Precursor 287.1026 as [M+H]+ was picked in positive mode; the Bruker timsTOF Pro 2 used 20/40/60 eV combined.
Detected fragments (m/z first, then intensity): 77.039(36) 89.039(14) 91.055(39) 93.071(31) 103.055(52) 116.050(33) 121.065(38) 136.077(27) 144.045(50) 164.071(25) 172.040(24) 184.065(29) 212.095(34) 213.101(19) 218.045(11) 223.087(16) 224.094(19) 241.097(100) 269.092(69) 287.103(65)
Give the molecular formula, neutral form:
C15H14N2O4
Molecular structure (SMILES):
n1cc(C(=O)N2CCCC2c2ccco2)ccc1C(=O)O
